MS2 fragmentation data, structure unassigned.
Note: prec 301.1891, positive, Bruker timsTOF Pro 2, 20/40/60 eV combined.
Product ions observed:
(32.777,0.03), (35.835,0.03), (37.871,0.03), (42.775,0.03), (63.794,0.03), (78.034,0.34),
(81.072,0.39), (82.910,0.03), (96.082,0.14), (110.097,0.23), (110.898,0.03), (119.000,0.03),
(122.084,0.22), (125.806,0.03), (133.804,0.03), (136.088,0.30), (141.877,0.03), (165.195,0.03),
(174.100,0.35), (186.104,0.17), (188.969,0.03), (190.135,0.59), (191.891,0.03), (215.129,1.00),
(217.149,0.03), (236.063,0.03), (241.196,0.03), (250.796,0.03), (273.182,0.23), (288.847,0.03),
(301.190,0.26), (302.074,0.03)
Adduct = [M+H]+
Formula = C14H20N8
Smiles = Cn1nnnc1N1CC(c2nc(C3CC3)n[nH]2)C(C2CC2)C1
